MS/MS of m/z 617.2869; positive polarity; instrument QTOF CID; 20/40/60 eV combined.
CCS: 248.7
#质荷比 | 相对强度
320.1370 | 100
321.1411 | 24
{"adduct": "[2M+Na]+", "formula": "C17H19N3O2", "rdbe": "10"}
